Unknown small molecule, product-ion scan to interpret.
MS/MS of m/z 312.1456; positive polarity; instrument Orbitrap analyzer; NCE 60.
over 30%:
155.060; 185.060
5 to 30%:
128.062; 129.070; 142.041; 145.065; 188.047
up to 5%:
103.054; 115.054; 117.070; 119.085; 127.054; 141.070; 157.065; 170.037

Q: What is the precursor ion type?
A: [M+H]+
Q: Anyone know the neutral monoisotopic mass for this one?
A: 311.1382
Q: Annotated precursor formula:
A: C16H18N5O2+
Q: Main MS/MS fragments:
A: 185.060 C12H9O2+; 145.065 C10H9O+; 129.070 C10H9+
Q: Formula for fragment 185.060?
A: C12H9O2+
Q: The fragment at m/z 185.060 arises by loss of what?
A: C4H9N5
Q: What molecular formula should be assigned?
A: C16H17N5O2
Q: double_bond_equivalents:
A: 11
Q: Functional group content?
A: amide, methoxy, benzene ring
Q: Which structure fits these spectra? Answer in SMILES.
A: c12ccccc1cc(C(=O)Nc1nnn(CCC)n1)c(OC)c2
